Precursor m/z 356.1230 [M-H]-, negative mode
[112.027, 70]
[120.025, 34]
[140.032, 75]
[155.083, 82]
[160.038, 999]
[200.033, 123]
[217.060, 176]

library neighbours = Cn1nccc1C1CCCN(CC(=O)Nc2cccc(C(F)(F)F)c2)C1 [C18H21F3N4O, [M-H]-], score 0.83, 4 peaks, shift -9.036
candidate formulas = C16H18F3N3O3 (+0.7 ppm), C14H23N5O2S2 (+2.7 ppm), C13H27NO6S2 (+6.4 ppm), C15H24N3O3PS (+7.5 ppm), C11H25ClN5O4P (-8.4 ppm); 76 CHNOPSFCl formulas within 10 ppm
formula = C16H18F3N3O3
rdbe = 8
smiles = CC(C)CC1NC(=O)N(CC(=O)Nc2ccc(C(F)(F)F)cc2)C1=O
name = 2-[4-(2-methylpropyl)-2,5-dioxoimidazolidin-1-yl]-N-[4-(trifluoromethyl)phenyl]acetamide
instrument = Bruker timsTOF Pro 2
collision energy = 60 eV
ccs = 182.4
